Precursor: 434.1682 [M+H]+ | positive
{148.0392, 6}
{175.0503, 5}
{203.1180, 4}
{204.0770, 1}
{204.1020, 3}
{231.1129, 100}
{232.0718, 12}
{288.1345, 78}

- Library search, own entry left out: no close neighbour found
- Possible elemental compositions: C21H33Cl2NO2S (0.0 ppm), C22H22F3N3O3 (-0.9 ppm), C15H28ClN9S2 (+2.7 ppm), C16H27ClF3N3O5 (+4.1 ppm); 84 CHNOPSFCl formulas within 5 ppm
- Top-ranked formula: C22H22F3N3O3
- Which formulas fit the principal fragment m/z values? 288.1345 C15H18N3O3+, 232.0718 C11H10N3O3+, 231.1129 C13H15N2O2+
- rdbe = 12
- What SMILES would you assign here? Cn1c2c(c(=O)n(C)c1=O)C(c1ccc(C(F)(F)F)cc1)C1=C(CC(C)(C)CC1=O)N2
- MS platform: Orbitrap ID-X
- Energy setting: 60% (normalized)
